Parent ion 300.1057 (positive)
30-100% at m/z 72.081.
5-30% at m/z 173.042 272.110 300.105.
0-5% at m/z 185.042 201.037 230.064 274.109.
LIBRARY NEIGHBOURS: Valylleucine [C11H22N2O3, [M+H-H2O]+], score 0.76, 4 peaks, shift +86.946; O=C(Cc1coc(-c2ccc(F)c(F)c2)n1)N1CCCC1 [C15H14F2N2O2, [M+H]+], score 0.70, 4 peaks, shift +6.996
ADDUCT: [M+H-NH3]+
FORMULA: C17H20N2O2S
FRAGMENTS: 272.110 C16H18NOS+; 173.042 C11H9S+; 72.081 C4H10N+
GROUPS: amide; thioether; benzene ring
SMILES: c1cc2ccccc2cc1SCC(=O)N(CC(N)=O)C(C)C
INSTRUMENT: Bruker timsTOF Pro 2
COLLISION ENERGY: 20 eV
CCS: 164.4
